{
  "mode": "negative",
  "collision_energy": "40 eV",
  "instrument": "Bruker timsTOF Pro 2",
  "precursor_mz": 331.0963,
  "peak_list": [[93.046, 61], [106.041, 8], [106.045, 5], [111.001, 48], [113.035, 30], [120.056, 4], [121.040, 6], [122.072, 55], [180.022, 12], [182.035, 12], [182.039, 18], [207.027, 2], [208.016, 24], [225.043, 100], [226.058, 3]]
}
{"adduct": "[M-H]-", "formula": "C16H17ClN4O2", "smiles": "CC(NC(=O)c1ccc(Cl)cc1)C(=O)N1CCc2[nH]ncc2C1"}
